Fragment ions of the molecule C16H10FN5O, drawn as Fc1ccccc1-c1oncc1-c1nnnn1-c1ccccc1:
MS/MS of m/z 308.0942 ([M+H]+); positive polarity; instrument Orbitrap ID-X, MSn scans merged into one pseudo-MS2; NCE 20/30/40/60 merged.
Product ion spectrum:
# big peaks
75.0228 / 123.0238 / 159.0551 / 265.0770
# mid-size peaks
77.0384 / 113.0395 / 123.0349 / 131.0602 / 156.0554 / 184.0505 / 308.0941
